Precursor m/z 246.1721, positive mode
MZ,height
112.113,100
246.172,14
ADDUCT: [M+H]+
CANDIDATE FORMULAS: C10H20FN5O (-1.5 ppm), C13H19N5 (+3.2 ppm), C12H23NO4 (+8.6 ppm); 4 CHNOPSFCl formulas within 10 ppm
FORMULA: C13H19N5
SMILES: c1(C#N)ccnc(N(C)C2CCN(C)C(C)C2)n1
NAME: 2-[(1,2-dimethylpiperidin-4-yl)(methyl)amino]pyrimidine-4-carbonitrile
INSTRUMENT: Bruker timsTOF Pro 2
COLLISION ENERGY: 20 eV
CCS: 152.6
